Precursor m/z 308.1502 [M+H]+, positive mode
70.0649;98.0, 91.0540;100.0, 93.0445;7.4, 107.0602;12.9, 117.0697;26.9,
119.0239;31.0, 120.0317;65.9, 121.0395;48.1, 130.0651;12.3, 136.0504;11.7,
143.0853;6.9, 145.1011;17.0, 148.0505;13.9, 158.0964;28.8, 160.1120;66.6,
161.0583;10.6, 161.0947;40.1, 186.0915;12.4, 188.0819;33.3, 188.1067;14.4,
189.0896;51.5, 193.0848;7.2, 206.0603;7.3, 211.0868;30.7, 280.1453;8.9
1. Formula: C17H17N5O
2. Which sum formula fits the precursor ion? C17H18N5O+
3. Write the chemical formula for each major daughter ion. 160.1120 C11H14N+, 91.0540 C7H7+, 70.0649 C4H8N+
4. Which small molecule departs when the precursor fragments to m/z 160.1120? C6H4N4O
5. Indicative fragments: 91.0540 = benzyl/tropylium; 70.0649 = pyrrolinium (proline/pyrrolidine immonium)
6. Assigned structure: O=C(c1ccc2nnnn2c1)N1CCCC1Cc1ccccc1
7. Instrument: Orbitrap ID-X
8. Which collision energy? NCE 30%
